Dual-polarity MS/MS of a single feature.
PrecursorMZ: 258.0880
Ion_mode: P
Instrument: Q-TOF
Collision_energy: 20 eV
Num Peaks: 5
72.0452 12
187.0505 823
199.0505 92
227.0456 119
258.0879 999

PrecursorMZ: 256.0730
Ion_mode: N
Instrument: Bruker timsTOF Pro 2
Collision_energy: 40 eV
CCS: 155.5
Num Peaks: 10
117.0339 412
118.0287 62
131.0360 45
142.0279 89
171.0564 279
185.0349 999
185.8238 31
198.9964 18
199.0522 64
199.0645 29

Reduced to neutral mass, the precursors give 257.0807 from 258.0880 as [M+H]+; 257.0803 from 256.0730 as [M-H]-.
Top-ranked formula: C13H11N3O3
What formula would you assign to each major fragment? from the [M-H]- precursor, 199.0522 C11H7N2O2-; 185.0349 C10H5N2O2-; 171.0564 C10H7N2O-
Assigned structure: c1cccc2c1oc1c(=O)n(CC(=O)NC)cnc12
